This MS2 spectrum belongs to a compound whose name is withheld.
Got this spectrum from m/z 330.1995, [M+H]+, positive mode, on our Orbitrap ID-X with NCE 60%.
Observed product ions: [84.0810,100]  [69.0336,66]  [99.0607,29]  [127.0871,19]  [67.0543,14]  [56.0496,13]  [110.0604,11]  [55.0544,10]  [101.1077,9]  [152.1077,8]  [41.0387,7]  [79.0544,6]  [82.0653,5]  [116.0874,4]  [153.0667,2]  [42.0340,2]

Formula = C16H25F2N3O2
Smiles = C1(F)(F)CCC(NC(=O)NC2CCN(C(=O)C3CC3)CC2)CC1
